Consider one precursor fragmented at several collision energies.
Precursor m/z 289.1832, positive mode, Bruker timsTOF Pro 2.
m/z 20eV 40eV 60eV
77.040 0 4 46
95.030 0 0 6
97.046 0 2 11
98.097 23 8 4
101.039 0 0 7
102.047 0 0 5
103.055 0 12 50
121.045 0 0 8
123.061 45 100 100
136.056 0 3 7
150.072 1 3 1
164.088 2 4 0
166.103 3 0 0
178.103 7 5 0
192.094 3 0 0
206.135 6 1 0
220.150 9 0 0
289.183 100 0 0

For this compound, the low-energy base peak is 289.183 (C16H22FN4+) and the high-energy base peak is 123.061 (C8H8F+).
What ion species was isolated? [M+H]+. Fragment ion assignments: 123.061 C8H8F+; 103.055 C8H7+; 98.097 C6H12N+; 97.046 C6H6F+; 77.040 C6H5+. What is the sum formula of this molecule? C16H21FN4. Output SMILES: Cc1ccc(F)cc1CN1CCCC(Cn2ccnn2)C1.
